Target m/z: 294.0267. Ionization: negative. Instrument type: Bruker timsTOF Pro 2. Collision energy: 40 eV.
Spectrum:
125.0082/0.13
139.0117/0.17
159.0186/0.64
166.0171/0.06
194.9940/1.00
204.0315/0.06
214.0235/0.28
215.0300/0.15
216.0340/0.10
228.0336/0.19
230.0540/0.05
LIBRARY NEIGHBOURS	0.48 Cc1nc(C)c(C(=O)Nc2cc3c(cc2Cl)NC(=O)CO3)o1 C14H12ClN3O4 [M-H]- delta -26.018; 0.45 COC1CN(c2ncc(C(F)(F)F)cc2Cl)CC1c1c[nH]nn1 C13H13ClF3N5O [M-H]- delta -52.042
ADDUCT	[M-H]-
CANDIDATE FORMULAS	C10H9ClF3N3O2 (+1.5 ppm), C12H10ClN3O4 (-6.8 ppm), C12H16Cl2FNS (-8.4 ppm); 51 CHNOPSFCl formulas within 10 ppm
FORMULA	C10H9ClF3N3O2
PRECURSOR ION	C10H8ClF3N3O2-
SMILES	NC(=O)C1(O)CN(c2ncc(C(F)(F)F)cc2Cl)C1
